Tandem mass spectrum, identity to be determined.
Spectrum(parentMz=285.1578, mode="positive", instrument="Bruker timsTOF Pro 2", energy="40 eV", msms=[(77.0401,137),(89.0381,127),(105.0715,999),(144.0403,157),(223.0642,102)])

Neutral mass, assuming [M+Na]+: 285.1578 - 22.9892 = 262.1686 Da.
Note: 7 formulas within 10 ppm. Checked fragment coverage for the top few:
C8H22N8S -0.9 ppm, 0%
C15H22N2O2 +1.7 ppm, 93%
C12H23FN2O3 -2.6 ppm, 75%
C13H27O3P -4.6 ppm, 0%
C8H19FN8O +7.6 ppm, 85%
Going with C15H22N2O2 here - most fragments fit it, +1.7 ppm off, RDBE 6.
Key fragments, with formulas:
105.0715 C8H9+, loss of C7H13N2NaO2
89.0381 C7H5+, loss of C8H17N2NaO2
77.0401 C6H5+, loss of C9H17N2NaO2; phenyl
So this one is 2-[2-(4-butylphenyl)acetamido]propanamide, C15H22N2O2, with SMILES CCCCc1ccc(CC(=O)NC(C)C(N)=O)cc1.
